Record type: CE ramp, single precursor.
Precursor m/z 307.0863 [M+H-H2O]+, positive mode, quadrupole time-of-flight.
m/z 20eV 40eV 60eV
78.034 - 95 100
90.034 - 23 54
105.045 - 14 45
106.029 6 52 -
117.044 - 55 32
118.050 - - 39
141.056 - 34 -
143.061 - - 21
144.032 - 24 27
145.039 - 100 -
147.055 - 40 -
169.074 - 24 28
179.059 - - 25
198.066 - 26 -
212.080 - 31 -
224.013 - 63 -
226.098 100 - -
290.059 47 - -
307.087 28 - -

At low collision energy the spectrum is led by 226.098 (C13H12N3O+); at high energy, 78.034 (C5H4N+) takes over.
FORMULA: C13H16N4O4S
SMILES: NS(=O)(=O)c1nc(C(=O)NCC(O)C2CC2)n2ccccc12
